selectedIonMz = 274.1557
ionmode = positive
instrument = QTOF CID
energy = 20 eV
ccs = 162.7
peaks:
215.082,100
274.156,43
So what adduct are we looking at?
[M+H]+
Which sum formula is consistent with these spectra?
C15H19N3O2
Main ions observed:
215.082 C12H11N2O2+
Canonical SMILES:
C(C)N(C)C(=O)NCc1cc(OC)nc2ccccc12
Identify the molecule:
3-ethyl-1-[(2-methoxyquinolin-4-yl)methyl]-3-methylurea
